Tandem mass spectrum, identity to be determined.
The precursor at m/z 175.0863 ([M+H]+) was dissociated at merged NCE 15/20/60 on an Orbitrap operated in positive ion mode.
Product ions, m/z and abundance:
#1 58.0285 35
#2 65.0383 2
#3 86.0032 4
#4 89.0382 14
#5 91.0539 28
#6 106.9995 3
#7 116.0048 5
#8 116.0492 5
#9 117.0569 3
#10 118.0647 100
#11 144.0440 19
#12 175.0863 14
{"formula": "C10H10N2O", "smiles": "CNC(=O)c1cc2ccccc2[nH]1", "name": "N-methyl-1H-indole-2-carboxamide"}
